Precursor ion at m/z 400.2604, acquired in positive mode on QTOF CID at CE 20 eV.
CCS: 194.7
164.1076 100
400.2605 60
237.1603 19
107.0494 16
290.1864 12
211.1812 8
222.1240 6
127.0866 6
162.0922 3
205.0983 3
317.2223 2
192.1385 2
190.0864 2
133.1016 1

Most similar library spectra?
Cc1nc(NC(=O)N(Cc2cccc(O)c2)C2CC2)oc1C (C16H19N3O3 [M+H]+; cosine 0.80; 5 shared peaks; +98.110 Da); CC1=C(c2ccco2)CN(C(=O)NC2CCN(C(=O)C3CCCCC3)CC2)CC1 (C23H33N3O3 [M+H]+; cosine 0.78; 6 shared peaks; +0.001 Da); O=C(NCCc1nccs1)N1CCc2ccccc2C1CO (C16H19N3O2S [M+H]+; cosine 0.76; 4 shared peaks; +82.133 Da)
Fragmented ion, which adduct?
[M+H]+
Formula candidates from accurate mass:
C16H33N9OS (+0.6 ppm), C23H33N3O3 (+2.3 ppm), C23H33F4N (-4.5 ppm), C18H39F2N3S2 (-5.6 ppm); 45 CHNOPSFCl formulas within 10 ppm
Write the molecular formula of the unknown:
C23H33N3O3
Assign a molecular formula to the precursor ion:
C23H34N3O3+
Main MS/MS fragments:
290.1864 C16H24N3O2+; 237.1603 C13H21N2O2+; 222.1240 C11H16N3O2+; 211.1812 C12H23N2O+; 164.1076 C10H14NO+; 162.0922 C10H12NO+; 127.0866 C6H11N2O+; 107.0494 C7H7O+
Structural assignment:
O=C(C1CCCCC1)N1CCC(NC(=O)N(Cc2cccc(O)c2)C2CC2)CC1
